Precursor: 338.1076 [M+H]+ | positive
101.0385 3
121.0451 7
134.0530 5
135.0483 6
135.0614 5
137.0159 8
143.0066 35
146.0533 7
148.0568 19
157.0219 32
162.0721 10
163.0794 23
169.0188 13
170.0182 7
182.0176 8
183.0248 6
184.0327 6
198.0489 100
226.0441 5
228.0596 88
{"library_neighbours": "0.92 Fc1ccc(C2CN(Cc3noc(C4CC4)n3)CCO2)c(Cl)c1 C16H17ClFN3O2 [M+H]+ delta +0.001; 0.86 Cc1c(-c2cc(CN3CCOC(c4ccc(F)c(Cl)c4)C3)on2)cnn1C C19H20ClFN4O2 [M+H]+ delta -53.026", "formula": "C16H17ClFN3O2", "smiles": "Fc1ccc(C2CN(Cc3noc(C4CC4)n3)CCO2)cc1Cl", "instrument": "Bruker timsTOF Pro 2", "collision_energy": "40 eV", "ccs": "183.4"}
